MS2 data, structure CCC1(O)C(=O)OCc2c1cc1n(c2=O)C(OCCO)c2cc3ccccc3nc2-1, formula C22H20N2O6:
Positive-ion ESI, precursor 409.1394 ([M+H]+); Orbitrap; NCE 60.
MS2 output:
57.033 5
181.076 9
217.077 11
218.084 100
219.092 58
220.100 5
230.098 5
232.100 14
235.087 6
236.095 26
245.072 4
246.080 6
247.087 10
247.124 14
260.095 23
263.082 5
273.067 13
275.119 64
277.098 13
303.114 14
